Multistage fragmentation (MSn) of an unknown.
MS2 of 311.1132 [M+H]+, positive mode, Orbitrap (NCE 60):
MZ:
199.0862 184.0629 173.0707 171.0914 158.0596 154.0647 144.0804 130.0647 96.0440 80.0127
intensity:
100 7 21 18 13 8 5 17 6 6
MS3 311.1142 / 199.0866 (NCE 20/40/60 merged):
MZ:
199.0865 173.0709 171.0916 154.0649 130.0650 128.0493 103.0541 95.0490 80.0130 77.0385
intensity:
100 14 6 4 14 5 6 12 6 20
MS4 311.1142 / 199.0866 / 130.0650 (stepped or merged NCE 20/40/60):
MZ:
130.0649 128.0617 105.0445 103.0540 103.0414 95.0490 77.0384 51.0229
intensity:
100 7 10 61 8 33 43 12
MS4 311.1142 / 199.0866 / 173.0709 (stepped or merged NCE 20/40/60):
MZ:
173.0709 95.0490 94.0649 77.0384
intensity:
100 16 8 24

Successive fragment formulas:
C16H15N4O3+, minus C4H4N2O2 gives C12H11N2O+, minus C2H2 gives C10H9N2O+
- What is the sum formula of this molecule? C16H14N4O3
- SMILES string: n1c(-c2ccccc2)ccc(=O)n1C(C)C(=O)Nc1ccon1
